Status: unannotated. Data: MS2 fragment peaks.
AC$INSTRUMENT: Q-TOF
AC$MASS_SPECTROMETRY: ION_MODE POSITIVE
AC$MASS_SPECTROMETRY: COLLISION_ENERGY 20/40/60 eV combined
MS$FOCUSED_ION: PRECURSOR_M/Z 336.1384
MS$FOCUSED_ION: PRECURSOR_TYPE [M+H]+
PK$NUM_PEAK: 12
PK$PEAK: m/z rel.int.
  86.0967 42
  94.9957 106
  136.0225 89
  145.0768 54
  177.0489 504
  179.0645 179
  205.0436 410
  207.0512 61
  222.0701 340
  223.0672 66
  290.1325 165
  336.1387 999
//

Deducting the [M+H]+ adduct from the precursor gives 336.1384 - 1.0073 = 335.1311 Da.
60 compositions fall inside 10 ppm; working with C16H21N3O3S (+2.3 ppm; RDBE 8).
Assign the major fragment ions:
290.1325 C15H20N3OS+, loss of formic acid (or H2O + CO) (CH2O2)
222.0701 C10H12N3OS+, loss of C6H10O2
205.0436 C10H9N2OS+, loss of C6H13NO2
179.0645 C9H11N2S+, loss of C7H11NO3
177.0489 C9H9N2S+, loss of C7H13NO3
86.0967 C5H12N+, loss of C11H10N2O3S
Likely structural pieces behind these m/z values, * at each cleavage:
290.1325 *C(C)(CCC)NC(=O)c1sc2nc(C)nc(C)c2c1C
222.0701 *NC(=O)c1sc2nc(C)nc(C)c2c1C
205.0436 *C(=O)c1sc2nc(C)nc(C)c2c1C
179.0645 *c1sc2nc(C)nc(C)c2c1C
The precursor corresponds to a C16H21N3O3S species with structure CCCC(C)(NC(=O)c1sc2nc(C)nc(C)c2c1C)C(=O)O.
